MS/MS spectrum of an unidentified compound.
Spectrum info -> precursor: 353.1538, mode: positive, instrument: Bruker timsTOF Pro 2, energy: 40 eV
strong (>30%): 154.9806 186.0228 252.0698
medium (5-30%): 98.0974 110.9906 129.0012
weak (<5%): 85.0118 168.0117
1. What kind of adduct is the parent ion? [M+H]+
2. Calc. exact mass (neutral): 352.1457
3. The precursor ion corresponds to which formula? C17H25N2O4S+
4. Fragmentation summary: 252.0698 C12H14NO3S+, 186.0228 C7H8NO3S+, 154.9806 C6H3O3S+
5. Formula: C17H24N2O4S
6. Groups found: carboxylic acid, amide, methoxy, tertiary amine, pyrrolidine, thiophene
7. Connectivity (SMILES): COC1CCN(C2CCCC2N(C)C(=O)c2ccc(C(=O)O)s2)C1
